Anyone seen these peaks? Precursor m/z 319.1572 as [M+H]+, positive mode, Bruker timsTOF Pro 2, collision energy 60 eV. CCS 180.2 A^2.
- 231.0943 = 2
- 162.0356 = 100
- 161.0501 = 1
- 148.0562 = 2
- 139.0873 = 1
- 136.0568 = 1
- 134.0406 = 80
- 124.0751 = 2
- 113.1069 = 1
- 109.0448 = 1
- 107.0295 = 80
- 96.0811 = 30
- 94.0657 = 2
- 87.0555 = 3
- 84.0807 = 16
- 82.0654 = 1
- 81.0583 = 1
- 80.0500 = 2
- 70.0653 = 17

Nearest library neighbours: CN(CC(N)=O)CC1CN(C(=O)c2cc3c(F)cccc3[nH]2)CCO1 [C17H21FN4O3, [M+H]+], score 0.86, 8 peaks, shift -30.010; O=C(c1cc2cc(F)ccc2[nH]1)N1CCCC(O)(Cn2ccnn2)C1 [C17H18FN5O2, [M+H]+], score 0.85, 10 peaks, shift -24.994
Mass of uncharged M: 318.1492
Which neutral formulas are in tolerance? C8H21ClF2N8O (+1.4 ppm), C16H19FN4O2 (+2.3 ppm), C16H27FOS2 (+3.7 ppm); 38 CHNOPSFCl formulas within 10 ppm
From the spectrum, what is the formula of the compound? C16H19FN4O2
Which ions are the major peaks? 162.0356 C9H5FNO+; 134.0406 C8H5FN+; 96.0811 C6H10N+; 84.0807 C5H10N+; 70.0653 C4H8N+
Any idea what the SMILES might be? NC(=O)CN1CCC(NC(=O)c2cc3c(F)cccc3[nH]2)CC1
